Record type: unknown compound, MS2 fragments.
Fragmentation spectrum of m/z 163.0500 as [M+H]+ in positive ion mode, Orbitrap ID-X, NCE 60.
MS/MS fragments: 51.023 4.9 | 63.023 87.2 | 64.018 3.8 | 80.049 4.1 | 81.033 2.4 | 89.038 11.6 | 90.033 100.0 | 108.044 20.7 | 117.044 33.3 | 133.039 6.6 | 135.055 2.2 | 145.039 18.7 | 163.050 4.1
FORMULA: C8H6N2O2
SMILES: O=C(O)c1ccc2cccnn12
